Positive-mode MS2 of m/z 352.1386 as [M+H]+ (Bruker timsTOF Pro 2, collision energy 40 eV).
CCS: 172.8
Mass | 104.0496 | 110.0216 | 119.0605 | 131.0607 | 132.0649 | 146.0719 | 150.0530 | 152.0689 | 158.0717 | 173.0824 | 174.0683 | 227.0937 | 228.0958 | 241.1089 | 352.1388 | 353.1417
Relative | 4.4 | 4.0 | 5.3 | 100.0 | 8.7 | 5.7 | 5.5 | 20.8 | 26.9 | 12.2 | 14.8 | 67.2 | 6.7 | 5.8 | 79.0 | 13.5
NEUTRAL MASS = 351.1307
PRECURSOR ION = C16H17F3N5O+
FORMULA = C16H16F3N5O
RDBE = 10
GROUPS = tertiary amine; benzene ring; pyrrolidine; imidazole; trifluoromethyl
SMILES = C1CN(CC(F)(F)F)CC1c1nc(Cn2cnc3ccccc32)no1
